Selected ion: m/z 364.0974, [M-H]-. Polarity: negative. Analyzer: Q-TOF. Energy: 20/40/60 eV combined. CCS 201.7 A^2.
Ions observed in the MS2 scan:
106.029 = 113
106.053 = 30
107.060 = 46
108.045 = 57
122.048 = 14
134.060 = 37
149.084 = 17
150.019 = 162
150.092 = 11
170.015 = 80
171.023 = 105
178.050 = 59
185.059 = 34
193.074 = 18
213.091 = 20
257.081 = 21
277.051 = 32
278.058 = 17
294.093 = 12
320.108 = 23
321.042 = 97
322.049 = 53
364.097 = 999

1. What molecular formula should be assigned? C16H19N3O5S
2. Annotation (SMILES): CC(C)Oc1ccc(C(=O)O)cc1NS(=O)(=O)c1cnc2n1CCC2
3. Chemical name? 4-(propan-2-yloxy)-3-{5H,6H,7H-pyrrolo[1,2-a]imidazole-3-sulfonamido}benzoic acid
